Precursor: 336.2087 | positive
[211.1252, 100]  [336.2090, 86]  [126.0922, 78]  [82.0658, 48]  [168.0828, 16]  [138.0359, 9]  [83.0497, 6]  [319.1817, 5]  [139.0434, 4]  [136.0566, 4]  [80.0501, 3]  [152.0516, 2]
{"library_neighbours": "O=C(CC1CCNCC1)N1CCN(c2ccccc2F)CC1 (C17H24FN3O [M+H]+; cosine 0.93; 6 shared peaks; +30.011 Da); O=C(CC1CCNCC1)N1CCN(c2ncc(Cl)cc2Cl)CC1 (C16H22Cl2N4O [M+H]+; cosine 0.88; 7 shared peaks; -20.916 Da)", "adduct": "[M+H]+", "candidate_formulas": "C20H30ClNO (-0.5 ppm), C18H26FN3O2 (+1.5 ppm), C16H25F4N3 (+8.8 ppm), C14H22FN9 (+9.6 ppm); 20 CHNOPSFCl formulas within 10 ppm", "formula": "C18H26FN3O2", "precursor_ion": "C18H27FN3O2+", "smiles": "COc1cc(F)ccc1N1CCN(C(=O)CC2CCNCC2)CC1", "instrument": "Bruker timsTOF Pro 2", "collision_energy": "20/40/60 eV combined", "ccs": "188.4"}
